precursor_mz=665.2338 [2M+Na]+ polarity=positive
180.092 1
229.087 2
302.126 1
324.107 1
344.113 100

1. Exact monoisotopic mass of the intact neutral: 321.1237
2. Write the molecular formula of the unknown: C14H16FN5O3
3. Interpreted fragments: 344.113 C14H16FN5NaO3+
4. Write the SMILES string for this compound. COc1cc(C(=O)NCC2CC(F)CN2c2cccnn2)on1
5. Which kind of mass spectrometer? Bruker timsTOF Pro 2
6. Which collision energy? 60 eV
7. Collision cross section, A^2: 247.4
